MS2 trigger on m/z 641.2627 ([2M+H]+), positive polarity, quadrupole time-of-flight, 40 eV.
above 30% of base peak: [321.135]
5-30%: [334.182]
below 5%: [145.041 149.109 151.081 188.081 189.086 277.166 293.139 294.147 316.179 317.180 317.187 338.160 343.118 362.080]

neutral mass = 320.1273
formula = C18H16N4O2
precursor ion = C36H33N8O4+
fragments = 321.135 C18H17N4O2+, 293.139 C17H17N4O+, 149.109 C9H13N2+, 145.041 C8H5N2O+
smiles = O=C1NCCN(C(=O)c2c[nH]c3ncccc23)C1c1ccccc1
name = 3-phenyl-4-{1H-pyrrolo[2,3-b]pyridine-3-carbonyl}piperazin-2-one
